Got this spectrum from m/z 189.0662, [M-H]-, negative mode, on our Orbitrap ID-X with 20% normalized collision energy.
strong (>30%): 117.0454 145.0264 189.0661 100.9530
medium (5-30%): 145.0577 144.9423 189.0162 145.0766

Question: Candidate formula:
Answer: C10H10N2O2
Question: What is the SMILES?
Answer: CC(C(=O)O)n1cnc2ccccc21
